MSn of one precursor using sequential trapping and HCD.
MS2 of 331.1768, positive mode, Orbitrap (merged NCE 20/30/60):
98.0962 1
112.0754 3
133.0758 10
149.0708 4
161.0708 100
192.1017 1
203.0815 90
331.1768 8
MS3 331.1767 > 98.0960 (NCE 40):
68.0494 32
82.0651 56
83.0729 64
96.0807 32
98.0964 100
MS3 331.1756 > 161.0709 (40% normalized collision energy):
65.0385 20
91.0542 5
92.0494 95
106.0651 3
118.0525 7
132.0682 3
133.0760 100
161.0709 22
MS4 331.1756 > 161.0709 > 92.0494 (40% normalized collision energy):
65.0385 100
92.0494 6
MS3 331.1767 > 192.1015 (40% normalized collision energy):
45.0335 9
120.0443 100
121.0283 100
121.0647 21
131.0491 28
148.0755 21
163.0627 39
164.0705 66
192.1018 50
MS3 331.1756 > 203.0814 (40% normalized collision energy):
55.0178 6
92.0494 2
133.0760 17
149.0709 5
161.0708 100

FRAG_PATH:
C17H23N4O3+ -(C11H11N3O3)-> C6H12N+
C17H23N4O3+ -(C8H14N2O2)-> C9H9N2O+ -(C3H3NO)-> C6H6N+
C17H23N4O3+ -(C6H12N2O)-> C11H11N2O2+
PRECURSOR_TYPE:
[M+H]+
Neutral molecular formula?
C17H22N4O3
Annotation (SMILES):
Cn1c(=O)n(CCC(=O)N2CCCC(C(N)=O)C2)c2ccccc21
